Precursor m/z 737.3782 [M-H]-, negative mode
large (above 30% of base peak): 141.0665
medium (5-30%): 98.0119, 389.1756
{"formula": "C40H50N8O6", "precursor_ion": "C40H49N8O6-", "class": "Organic acids and derivatives > Carboxylic acids and derivatives > Amino acids, peptides, and analogues", "smiles": "COC(=O)NC(C(=O)N1CCCC1c1ncc(-c2ccc(-c3ccc(-c4cnc(C5CCCN5C(=O)C(NC(=O)OC)C(C)C)[nH]4)cc3)cc2)[nH]1)C(C)C", "name": "Daclatasvir", "instrument": "Orbitrap ID-X", "collision_energy": "60% (normalized)"}
